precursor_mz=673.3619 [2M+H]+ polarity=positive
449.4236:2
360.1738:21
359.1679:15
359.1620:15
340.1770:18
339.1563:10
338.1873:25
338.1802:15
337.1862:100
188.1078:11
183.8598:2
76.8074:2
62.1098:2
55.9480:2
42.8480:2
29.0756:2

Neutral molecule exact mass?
336.1762
Elemental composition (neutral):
C17H22F2N4O
What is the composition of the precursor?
C34H45F4N8O2+
Canonical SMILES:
O=C(Nc1cnn(C(C)(C)C)c1)N(C)C(C)c1cc(F)ccc1F
Instrument:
Bruker timsTOF Pro 2
Energy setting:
20 eV
Collision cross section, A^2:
254.4
